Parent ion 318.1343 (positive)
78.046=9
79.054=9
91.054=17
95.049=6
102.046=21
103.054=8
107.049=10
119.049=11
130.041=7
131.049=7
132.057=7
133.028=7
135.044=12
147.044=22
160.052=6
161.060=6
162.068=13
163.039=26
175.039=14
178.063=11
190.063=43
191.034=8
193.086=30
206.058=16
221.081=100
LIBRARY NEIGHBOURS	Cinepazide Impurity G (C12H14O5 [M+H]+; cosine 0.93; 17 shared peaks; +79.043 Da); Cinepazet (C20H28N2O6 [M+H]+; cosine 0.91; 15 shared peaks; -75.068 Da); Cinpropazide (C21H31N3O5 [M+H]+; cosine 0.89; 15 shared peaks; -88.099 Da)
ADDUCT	[M+H]+
NEUTRAL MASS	317.1263
CANDIDATE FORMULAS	C9H21ClFN5O4 (+1.3 ppm), C14H20FNO6 (-1.4 ppm), C17H19NO5 (+2.2 ppm), C10H17ClFN9 (-2.9 ppm); 20 CHNOPSFCl formulas within 5 ppm
FORMULA	C17H19NO5
FRAGMENTS	221.081 C12H13O4+, 193.086 C11H13O3+, 190.063 C11H10O3+, 163.039 C9H7O3+, 147.044 C9H7O2+
DIAGNOSTIC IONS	163.039 = caffeoyl acylium, 147.044 = coumaroyl acylium, 91.054 = benzyl/tropylium
NP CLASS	Alkaloids > Lysine alkaloids
SMILES	COc1cc(C=CC(=O)N2CCC=CC2=O)cc(OC)c1OC
NAME	Piperlongumine
INSTRUMENT	Orbitrap ID-X, MSn scans merged into one pseudo-MS2
COLLISION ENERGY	merged NCE 15/20/40/60
